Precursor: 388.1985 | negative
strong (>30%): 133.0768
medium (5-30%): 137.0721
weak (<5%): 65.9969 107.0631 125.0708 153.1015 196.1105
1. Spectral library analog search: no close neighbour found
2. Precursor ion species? [M+HCOO]-
3. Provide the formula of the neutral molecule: C18H25N5O2
4. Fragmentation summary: 196.1105 C9H14N3O2-; 153.1015 C8H13N2O-; 137.0721 C7H9N2O-; 133.0768 C8H9N2-; 125.0708 C6H9N2O-; 65.9969 C3NO-
5. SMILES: O=C1CCC(NC(=O)NCCc2cnc(C3CC3)nc2)C2(CCC2)N1
6. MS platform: Bruker timsTOF Pro 2
7. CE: 60 eV
8. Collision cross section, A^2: 197.3
